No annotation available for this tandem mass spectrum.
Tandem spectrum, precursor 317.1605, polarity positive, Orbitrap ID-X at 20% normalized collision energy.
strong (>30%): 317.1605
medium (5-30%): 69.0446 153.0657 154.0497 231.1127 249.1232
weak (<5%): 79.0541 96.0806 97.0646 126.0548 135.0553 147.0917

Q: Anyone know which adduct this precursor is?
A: [M+H]+
Q: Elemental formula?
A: C16H20N4O3
Q: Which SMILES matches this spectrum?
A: n1c(OC)cccc1C(=O)NC1CC(Cn2ccnc2)CC1O
